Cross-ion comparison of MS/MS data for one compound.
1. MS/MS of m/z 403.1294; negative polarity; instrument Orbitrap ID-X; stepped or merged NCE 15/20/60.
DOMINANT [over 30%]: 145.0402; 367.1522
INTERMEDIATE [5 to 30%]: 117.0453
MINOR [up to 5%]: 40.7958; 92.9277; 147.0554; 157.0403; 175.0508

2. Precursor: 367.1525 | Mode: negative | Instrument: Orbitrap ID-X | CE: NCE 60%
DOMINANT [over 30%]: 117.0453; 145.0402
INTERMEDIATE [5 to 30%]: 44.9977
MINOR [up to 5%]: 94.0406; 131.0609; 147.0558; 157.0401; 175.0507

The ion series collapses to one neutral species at 368.1600 from 403.1294 as [M+Cl]-, 368.1598 from 367.1525 as [M-H]-.
formula: C18H20N6O3
fragments: from the [M-H]- precursor, 145.0402 C8H5N2O-, 117.0453 C7H5N2-
smiles: O=C(C(O)C(O)c1nc2ccccc2[nH]1)N1CCN(c2ncccn2)CC1
